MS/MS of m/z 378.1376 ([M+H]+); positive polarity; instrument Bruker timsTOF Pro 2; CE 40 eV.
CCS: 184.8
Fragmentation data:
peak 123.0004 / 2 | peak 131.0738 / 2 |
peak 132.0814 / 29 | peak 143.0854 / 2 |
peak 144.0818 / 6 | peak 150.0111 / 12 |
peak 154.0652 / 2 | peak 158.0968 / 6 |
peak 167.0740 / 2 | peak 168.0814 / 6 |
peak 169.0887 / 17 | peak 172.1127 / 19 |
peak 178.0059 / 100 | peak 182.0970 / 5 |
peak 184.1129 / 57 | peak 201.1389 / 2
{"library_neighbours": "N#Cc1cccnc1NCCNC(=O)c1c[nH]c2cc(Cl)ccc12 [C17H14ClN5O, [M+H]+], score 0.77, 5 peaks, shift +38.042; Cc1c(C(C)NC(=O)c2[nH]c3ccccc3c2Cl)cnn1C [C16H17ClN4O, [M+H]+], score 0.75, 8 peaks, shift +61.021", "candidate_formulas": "C15H19F4N5S (+1.6 ppm), C22H20ClN3O (+2.2 ppm), C10H22F3N7OS2 (+6.3 ppm); 99 CHNOPSFCl formulas within 10 ppm", "formula": "C22H20ClN3O", "groups": "amide; benzene ring; indole; pyrrolidine; aryl chloride", "smiles": "O=C(c1[nH]c2ccccc2c1Cl)N1CCC(c2cn(C)c3ccccc23)C1"}
